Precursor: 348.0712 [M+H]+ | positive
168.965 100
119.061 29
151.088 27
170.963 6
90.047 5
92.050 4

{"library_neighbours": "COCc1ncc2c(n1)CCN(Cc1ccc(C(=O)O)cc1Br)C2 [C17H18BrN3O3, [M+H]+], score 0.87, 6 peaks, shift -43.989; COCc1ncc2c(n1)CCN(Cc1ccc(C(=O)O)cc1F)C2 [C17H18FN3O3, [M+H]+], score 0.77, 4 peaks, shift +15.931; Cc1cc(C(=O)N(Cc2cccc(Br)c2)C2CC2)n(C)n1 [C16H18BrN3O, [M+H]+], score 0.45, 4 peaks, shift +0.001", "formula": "C16H18BrN3O", "groups": "methoxy, tertiary amine, benzene ring, pyrimidine, aryl bromide", "smiles": "COCc1ncc2c(n1)CCN(Cc1ccccc1Br)C2", "instrument": "Bruker timsTOF Pro 2", "collision_energy": "40 eV", "ccs": "175.9"}
